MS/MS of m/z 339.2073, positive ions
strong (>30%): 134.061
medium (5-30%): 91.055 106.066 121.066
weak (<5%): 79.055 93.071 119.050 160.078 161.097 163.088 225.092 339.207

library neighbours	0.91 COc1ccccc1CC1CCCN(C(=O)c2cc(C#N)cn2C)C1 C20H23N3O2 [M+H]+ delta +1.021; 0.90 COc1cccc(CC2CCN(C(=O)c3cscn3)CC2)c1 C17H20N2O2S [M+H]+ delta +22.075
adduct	[M+H]+
formula	C21H26N2O2
fragments	161.097 C11H13O+; 134.061 C8H8NO+; 121.066 C8H9O+; 106.066 C7H8N+; 91.055 C7H7+
groups	amide; methoxy; tertiary amine; benzene ring; piperidine
smiles	COc1ccccc1C1CC(C)CCN1Cc1cccc(C(N)=O)c1
instrument	Bruker timsTOF Pro 2
collision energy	40 eV
ccs	180.1
